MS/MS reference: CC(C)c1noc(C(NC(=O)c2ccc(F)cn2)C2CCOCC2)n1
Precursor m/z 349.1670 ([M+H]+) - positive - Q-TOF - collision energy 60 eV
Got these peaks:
67.054/3 <C5H7+>; 69.070/3 <C5H9+>; 76.018/6 <C5H2N+>; 77.038/4 <C6H5+>; 79.054/4 <C6H7+>; 96.025/100 <C5H3FN+>; 97.065/12 <C6H9O+>; 123.036/2 <C6H4FN2+>; 124.020/17 <C6H3FNO+>
CCS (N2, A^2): 183.2
